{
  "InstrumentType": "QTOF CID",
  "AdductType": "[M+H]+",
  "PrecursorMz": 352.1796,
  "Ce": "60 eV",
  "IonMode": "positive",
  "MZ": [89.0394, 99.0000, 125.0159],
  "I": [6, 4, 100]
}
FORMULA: C18H26ClN3O2
FRAGMENTS: 125.0159 C7H6Cl+; 89.0394 C7H5+
NAME: 3-{1-[(4-chlorophenyl)methyl]piperidin-4-yl}-1-(oxan-3-yl)urea
SMILES: O=C(NC1CCN(Cc2ccc(Cl)cc2)CC1)NC1CCCOC1
